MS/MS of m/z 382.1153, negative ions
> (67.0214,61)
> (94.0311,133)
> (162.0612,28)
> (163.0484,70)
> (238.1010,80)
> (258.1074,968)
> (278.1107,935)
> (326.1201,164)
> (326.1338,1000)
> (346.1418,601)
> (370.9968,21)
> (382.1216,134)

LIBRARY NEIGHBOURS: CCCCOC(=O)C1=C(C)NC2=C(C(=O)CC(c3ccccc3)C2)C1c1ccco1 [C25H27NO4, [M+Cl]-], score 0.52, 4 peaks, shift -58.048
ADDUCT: [M+Cl]-
FORMULA: C15H20F3N3O3
PRECURSOR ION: C15H20ClF3N3O3-
FRAGMENTS: 346.1418 C15H19F3N3O3-, 326.1338 C15H18F2N3O3-
NEUTRAL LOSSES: ClH (hydrogen chloride) to 346.1418
GROUPS: amide, tertiary amine, piperidine, furan, trifluoromethyl
SMILES: CC(NC(=O)c1ccoc1)C(=O)NC1CCCN(CC(F)(F)F)C1
NAME: 2-[(furan-3-yl)formamido]-N-[1-(2,2,2-trifluoroethyl)piperidin-3-yl]propanamide
INSTRUMENT: Bruker timsTOF Pro 2
COLLISION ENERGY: 40 eV
CCS: 184.4
